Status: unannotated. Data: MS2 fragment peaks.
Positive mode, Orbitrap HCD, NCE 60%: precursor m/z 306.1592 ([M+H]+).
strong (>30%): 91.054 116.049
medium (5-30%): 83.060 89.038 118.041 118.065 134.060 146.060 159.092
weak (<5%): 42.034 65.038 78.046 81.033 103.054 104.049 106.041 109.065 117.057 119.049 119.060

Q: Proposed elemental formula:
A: C19H19N3O
Q: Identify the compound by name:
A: (2-methoxyphenyl)(3-methyl-5-phenyl-4,5-dihydro-1H-pyrazol-1-yl)acetonitrile
Q: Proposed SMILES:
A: COc1ccccc1C(C#N)N1N=C(C)CC1c1ccccc1
